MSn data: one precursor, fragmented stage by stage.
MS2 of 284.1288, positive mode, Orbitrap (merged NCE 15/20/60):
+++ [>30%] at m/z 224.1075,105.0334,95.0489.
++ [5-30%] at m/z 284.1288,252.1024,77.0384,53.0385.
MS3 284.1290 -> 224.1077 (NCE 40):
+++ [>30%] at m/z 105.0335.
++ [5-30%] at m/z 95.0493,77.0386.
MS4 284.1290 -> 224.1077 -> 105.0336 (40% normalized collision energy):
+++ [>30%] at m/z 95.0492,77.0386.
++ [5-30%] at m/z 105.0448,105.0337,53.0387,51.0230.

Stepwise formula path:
C17H18NO3+ -(C2H4O2)-> C15H14NO+ -(C8H9N)-> C7H5O+
Q: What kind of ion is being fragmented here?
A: [M+H]+
Q: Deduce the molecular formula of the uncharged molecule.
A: C17H17NO3
Q: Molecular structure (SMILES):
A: COC(=O)C(Cc1ccccc1)NC(=O)c1ccccc1
Q: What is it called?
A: N-Benzoyl-L-Phenylalanine Methyl Ester
